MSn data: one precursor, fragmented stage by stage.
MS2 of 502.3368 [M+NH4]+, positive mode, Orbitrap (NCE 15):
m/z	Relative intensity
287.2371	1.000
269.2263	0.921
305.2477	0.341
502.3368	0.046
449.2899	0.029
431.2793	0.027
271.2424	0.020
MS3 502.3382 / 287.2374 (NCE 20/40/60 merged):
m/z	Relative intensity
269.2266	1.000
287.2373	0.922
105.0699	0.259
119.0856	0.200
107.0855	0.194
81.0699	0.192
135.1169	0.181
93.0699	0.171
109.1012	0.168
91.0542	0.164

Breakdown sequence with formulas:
C26H48NO8+, minus C6H17NO7 gives C20H31O+
1. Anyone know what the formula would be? C26H44O8
2. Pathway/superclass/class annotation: Terpenoids > Diterpenoids > Labdane diterpenoids
3. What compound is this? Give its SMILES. C=C1C(OC2OC(CO)C(O)C(O)C2O)CC2C(C)(C)C(O)CCC2(C)C1CCC(C)=CCO
4. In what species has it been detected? Acanthospermum hispidum
